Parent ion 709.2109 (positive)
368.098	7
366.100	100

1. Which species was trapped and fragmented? [2M+Na]+
2. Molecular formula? C16H17N5O2S
3. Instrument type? Bruker timsTOF Pro 2
4. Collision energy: stepped 20/40/60 eV
5. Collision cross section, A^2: 257.0
